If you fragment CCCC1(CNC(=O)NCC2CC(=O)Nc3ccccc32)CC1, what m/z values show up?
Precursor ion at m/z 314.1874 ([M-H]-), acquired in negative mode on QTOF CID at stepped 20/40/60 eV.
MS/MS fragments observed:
# m/z,RA,ion
175.088,37,C10H11N2O-
158.061,100,C10H8NO-
155.119,32,C8H15N2O-
146.062,33,C9H8NO-
144.047,16,C9H6NO-
128.053,5,
116.051,4,C8H6N-
CCS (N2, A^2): 178.1
